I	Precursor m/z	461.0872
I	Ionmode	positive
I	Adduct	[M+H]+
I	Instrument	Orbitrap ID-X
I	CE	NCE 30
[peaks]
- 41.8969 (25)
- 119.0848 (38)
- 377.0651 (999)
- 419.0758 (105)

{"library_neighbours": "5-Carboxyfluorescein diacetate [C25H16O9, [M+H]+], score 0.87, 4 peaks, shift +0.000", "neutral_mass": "460.0794", "formula": "C25H16O9", "fragments": "419.0758 C23H15O8+, 377.0651 C21H13O7+", "rdbe": "18", "class": "1-benzopyrans", "smiles": "CC(=O)Oc1ccc2c(c1)Oc1cc(OC(C)=O)ccc1C21OC(=O)c2ccc(C(=O)O)cc21", "name": "6-Carboxyfluorescein diacetate"}
